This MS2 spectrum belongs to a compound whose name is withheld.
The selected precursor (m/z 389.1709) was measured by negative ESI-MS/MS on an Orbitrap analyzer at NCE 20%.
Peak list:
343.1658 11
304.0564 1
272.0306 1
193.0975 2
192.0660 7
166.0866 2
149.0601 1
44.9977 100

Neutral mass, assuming [M+HCOO]-: 389.1709 - 44.9982 = 344.1727 Da.
Exam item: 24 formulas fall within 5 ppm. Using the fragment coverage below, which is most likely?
C14H25ClN6O2 -0.2 ppm, 99%
C13H25N6O3P +0.4 ppm, 98%
C17H26F2N2OS -2.0 ppm, 98%
C19H24N2O4 -2.6 ppm, 99%
C12H24N8O2S -4.6 ppm, 98%
Result: C19H24N2O4 (-2.6 ppm, RDBE 9). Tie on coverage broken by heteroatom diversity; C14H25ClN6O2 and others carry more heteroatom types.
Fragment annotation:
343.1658 C19H23N2O4-, loss of formic acid from the adduct (CH2O2)
192.0660 C10H10NO3-, loss of C10H15NO3
Proposed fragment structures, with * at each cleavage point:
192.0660 *C(=O)NCC(O)c1cccc(OC)c1
Correct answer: COc1cccc(C(O)CNC(=O)NC(C)c2cccc(OC)c2)c1 with formula C19H24N2O4
